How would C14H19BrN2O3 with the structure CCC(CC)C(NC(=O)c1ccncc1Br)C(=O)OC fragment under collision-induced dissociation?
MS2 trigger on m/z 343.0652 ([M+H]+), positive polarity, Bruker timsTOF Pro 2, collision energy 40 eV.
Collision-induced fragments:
78.0341:6 79.0425:8 98.0972:9 156.9526:46 157.9604:100 173.9553:28 174.0788:5 175.0873:7 175.1233:19 183.9397:10 184.9471:8 200.9664:28 203.1181:10 212.9663:12 265.0336:9 283.0446:43
Collision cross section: 177.8
